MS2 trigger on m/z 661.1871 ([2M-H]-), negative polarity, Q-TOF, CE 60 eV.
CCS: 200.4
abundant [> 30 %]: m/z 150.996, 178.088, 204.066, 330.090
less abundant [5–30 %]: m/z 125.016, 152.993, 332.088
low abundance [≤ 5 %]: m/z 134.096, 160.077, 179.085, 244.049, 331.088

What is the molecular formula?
C18H18ClNO3
Best-matching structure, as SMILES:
c1(NC(=O)Cc2ccc(Cl)cc2)ccc(CC(C)C(=O)O)cc1
